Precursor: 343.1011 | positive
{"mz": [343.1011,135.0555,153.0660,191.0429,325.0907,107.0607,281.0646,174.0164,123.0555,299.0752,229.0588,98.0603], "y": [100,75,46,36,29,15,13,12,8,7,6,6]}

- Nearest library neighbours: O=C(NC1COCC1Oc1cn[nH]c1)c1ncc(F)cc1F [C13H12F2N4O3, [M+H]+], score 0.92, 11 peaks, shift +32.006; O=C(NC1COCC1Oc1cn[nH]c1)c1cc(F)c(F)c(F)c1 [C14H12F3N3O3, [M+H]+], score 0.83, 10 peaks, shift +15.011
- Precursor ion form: [M+H]+
- Formulas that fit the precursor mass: C14H13F3N4O3 (-0.4 ppm), C13H18ClF3N2O3 (-5.8 ppm), C8H15F5N4O5 (-7.1 ppm); 93 CHNOPSFCl formulas within 10 ppm
- What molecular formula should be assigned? C14H13F3N4O3
- Write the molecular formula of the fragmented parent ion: C14H14F3N4O3+
- List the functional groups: amide; pyridine; pyrazole; trifluoromethyl
- Annotation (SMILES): [nH]1cc(OC2COCC2NC(=O)c2ccc(C(F)(F)F)cn2)cn1
- Identity: N-[(3S,4S)-4-(1H-pyrazol-4-yloxy)oxolan-3-yl]-5-(trifluoromethyl)pyridine-2-carboxamide
- Which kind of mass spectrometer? Bruker timsTOF Pro 2
- Energy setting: 20 eV
- CCS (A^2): 174.7
